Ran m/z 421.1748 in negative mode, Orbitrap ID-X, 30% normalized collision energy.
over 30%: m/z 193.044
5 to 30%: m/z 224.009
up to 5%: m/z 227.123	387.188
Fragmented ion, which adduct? [M-H]-
What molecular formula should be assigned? C20H30N4O2S2
PRECURSOR_FORMULA: C20H29N4O2S2-
Main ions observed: 224.009 C9H8N2OS2-; 193.044 C9H9N2OS-
Structure, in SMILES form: Cc1sc2nc(CSC(C)C(=O)NCCN3CCCC(C)C3)[nH]c(=O)c2c1C
